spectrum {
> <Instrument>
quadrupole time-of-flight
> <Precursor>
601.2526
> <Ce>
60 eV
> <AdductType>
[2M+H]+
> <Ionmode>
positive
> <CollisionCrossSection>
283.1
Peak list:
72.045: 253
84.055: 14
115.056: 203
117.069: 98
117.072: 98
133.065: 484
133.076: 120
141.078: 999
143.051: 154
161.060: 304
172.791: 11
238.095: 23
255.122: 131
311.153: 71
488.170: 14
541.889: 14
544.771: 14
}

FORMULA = C15H16N4O3
FRAGMENTS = 141.078 C5H9N4O+; 133.065 C9H9O+; 72.045 C3H6NO+
SMILES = O=C(CCn1ccnn1)NC1CC(C(=O)O)c2ccccc21
